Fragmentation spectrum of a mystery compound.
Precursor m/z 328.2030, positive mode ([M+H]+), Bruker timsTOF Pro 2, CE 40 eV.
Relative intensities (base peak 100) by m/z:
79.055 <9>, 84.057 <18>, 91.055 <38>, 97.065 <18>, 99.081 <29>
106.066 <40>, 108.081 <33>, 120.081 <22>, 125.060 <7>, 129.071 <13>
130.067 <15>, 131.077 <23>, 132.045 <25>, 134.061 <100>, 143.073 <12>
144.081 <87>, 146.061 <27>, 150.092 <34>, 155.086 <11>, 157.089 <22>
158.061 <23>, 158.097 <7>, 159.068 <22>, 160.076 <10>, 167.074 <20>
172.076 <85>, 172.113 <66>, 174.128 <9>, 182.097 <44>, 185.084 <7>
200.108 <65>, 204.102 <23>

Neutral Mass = 327.1947
Precursor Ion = C19H26N3O2+
Diagnostic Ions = 91.055 = benzyl/tropylium
Formula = C19H25N3O2
Groups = amide; methoxy; benzene ring; pyrazole
Smiles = COCC1(C(=O)Nc2cccc(Cn3nc(C)cc3C)c2)CCC1
